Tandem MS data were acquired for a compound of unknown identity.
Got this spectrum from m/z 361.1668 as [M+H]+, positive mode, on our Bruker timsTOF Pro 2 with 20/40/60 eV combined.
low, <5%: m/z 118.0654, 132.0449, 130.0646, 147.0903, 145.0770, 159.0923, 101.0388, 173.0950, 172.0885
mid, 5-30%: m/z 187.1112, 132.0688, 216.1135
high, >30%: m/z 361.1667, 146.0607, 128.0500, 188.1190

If [M+H]+ is correct, the neutral compound is 361.1668 - 1.0073 = 360.1595 Da.
Mass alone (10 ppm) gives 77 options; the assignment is C21H20N4O2, error +2.5 ppm, RDBE 14.
The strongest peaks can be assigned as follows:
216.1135 C12H14N3O+, loss of C9H7NO
188.1190 C11H14N3+, loss of C10H7NO2
146.0607 C9H8NO+, loss of C12H13N3O
132.0688 C8H8N2+, loss of C13H13N2O2
132.0449 C8H6NO+, loss of C13H15N3O
128.0500 C9H6N+, loss of C12H15N3O2
118.0654 C8H8N+, loss of C13H13N3O2
Give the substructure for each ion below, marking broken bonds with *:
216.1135 *C(=O)Nc1cccc(-n2nc(C)cc2C)c1
188.1190 *Nc1cccc(-n2nc(C)cc2C)c1
146.0607 *C1CC(=O)Nc2ccccc21
132.0449 *CC(=O)Nc1ccccc1*
Compound: Cc1cc(C)n(-c2cccc(NC(=O)C3CC(=O)Nc4ccccc43)c2)n1; Formula: C21H20N4O2
